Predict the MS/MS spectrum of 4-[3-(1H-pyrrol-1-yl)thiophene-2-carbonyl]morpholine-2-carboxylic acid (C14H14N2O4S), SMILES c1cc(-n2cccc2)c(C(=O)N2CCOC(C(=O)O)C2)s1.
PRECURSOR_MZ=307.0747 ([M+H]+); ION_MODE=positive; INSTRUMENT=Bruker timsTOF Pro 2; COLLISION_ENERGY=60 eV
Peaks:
#Ion m/z	Height	label
77.0389	0.07
78.0347	0.03
104.0501	1.00
115.0426	0.03
121.0112	0.28
122.0063	0.03	C6H4NS+
148.0225	0.49	C8H6NS+
176.0174	0.08	C9H6NOS+
CCS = 158.5
